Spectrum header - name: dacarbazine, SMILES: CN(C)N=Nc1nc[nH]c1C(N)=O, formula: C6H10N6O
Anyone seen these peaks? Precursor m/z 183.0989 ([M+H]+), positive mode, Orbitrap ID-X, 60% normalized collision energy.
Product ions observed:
46.0650 10 C2H8N+
55.0288 15 C2H3N2+
65.0131 100 C3HN2+
67.0288 13 C3H3N2+
68.0128 17
68.0366 75 C3H4N2+
80.0366 12
123.0424 20
